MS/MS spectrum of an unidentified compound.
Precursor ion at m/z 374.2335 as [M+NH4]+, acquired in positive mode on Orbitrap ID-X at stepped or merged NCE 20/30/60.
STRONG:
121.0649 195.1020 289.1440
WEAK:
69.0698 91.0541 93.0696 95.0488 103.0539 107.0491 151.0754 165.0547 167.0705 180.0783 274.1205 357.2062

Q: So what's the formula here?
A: C22H28O4
Q: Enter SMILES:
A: COc1cc(CCc2ccc(OCC=C(C)C)cc2)cc(OC)c1OC
